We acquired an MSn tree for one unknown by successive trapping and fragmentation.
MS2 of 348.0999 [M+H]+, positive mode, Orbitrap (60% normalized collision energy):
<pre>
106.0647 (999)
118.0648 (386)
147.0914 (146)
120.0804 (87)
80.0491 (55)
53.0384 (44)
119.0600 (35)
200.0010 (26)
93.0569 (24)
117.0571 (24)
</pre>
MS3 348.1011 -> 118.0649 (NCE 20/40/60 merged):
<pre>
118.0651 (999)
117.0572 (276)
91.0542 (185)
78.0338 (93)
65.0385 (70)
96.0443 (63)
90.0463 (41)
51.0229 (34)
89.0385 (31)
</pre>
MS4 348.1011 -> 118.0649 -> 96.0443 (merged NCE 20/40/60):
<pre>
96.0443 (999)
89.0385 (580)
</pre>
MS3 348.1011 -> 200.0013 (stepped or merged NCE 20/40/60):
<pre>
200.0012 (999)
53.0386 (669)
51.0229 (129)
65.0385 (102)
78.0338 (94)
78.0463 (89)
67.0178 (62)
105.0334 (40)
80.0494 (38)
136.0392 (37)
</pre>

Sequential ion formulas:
C16H18N3O4S+ -(C8H10N2O4S)-> C8H8N+
C16H18N3O4S+ -(C9H12N2)-> C7H6NO4S+
{"formula": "C16H17N3O4S", "smiles": "Cc1cccc([N+](=O)[O-])c1S(=O)(=O)N1CCC(c2ccccn2)C1"}
